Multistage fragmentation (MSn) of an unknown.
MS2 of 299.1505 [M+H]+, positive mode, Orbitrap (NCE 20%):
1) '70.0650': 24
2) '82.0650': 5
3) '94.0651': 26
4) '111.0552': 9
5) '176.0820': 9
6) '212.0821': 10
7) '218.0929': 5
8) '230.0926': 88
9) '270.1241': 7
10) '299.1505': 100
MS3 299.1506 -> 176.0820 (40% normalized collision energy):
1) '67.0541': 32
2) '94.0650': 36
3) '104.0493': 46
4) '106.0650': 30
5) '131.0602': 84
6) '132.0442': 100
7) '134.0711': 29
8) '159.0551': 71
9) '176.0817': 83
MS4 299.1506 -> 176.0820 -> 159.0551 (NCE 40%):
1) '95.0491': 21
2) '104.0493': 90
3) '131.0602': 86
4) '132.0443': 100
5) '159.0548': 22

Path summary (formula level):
C16H19N4O2+ -(C7H9NO)-> C9H10N3O+ -(H3N)-> C9H7N2O+
Best-fit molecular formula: C16H18N4O2
Compound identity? 2-(5-{5-azaspiro[2.4]heptan-1-yl}-1,2,4-oxadiazol-3-yl)-N-phenylacetamide
Top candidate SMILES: O=C(Cc1noc(C2CC23CCNC3)n1)Nc1ccccc1
